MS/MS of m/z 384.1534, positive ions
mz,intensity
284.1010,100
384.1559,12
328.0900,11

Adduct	[M+Na]+
Candidate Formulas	C9H25F2N9S2 (-0.2 ppm), C18H23N3O5 (+1.1 ppm), C15H27ClF3NO3 (+2.8 ppm), C9H22F3N9OS (+6.0 ppm), C12H21F2N9S (+9.2 ppm); 65 CHNOPSFCl formulas within 10 ppm
Formula	C18H23N3O5
Smiles	Cn1c(=O)oc2cc(NC(=O)C3CCN(C(=O)OC(C)(C)C)C3)ccc21
Name	tert-butyl 3-[(3-methyl-2-oxo-2,3-dihydro-1,3-benzoxazol-6-yl)carbamoyl]pyrrolidine-1-carboxylate
Instrument	Bruker timsTOF Pro 2
Collision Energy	20/40/60 eV combined
Ccs	200.1
